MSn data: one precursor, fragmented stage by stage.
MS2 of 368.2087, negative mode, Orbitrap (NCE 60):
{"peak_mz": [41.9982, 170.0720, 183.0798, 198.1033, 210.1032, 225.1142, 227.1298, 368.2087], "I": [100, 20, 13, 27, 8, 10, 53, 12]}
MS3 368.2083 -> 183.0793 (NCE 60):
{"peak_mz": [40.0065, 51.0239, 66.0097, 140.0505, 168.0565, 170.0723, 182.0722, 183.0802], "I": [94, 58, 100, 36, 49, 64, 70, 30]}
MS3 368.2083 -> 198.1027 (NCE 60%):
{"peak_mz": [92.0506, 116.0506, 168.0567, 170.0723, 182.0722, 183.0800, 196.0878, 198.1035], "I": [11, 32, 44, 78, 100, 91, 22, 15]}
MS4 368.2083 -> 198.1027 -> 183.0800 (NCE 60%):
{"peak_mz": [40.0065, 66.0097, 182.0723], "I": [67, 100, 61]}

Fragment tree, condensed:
C20H26N5O2- -(C9H17N2O2)-> C11H9N3-
C20H26N5O2- -(C8H14N2O2)-> C12H12N3- -(CH3)-> C11H9N3-
ADDUCT: [M-H]-
FORMULA: C20H27N5O2
SMILES: N1(C(=O)N(C)C2CCOCC2)CCC(c2nc(-c3ccccc3)n[nH]2)CC1
